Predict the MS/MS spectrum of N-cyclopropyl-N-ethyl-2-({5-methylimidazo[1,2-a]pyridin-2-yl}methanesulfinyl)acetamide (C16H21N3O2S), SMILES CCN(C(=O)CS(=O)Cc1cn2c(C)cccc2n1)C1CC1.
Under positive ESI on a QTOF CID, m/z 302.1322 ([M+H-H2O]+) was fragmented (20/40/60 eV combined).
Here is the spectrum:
masses = [92.0505,117.0461,119.0613,145.0771,189.0484,302.1320]
heights = [88,88,198,1000,45,628]
ann = ["C6H6N+","C7H5N2+","C7H7N2+","C9H9N2+","C10H9N2S+","C16H20N3OS+"]
CCS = 165.8
